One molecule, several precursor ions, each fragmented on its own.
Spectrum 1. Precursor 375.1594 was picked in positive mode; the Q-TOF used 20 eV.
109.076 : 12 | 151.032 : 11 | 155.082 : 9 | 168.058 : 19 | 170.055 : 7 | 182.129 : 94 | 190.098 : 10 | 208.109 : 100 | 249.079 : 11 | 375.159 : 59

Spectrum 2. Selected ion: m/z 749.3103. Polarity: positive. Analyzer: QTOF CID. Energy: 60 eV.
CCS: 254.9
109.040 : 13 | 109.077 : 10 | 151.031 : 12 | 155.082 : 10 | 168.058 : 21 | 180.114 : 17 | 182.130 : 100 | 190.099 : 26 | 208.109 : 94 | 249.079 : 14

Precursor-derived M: 374.1521 from 375.1594 as [M+H]+; 374.1515 from 749.3103 as [2M+H]+.
Neutral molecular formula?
C19H23ClN4O2
Fragment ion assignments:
from the [M+H]+ precursor, 249.079 C13H14ClN2O+, 208.109 C10H14N3O2+, 182.129 C9H16N3O+, 168.058 C9H11ClN+, 109.076 C6H9N2+
Proposed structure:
Cn1cc(C2(C)CN(C(=O)NC3CC3c3ccc(Cl)cc3)CCO2)cn1
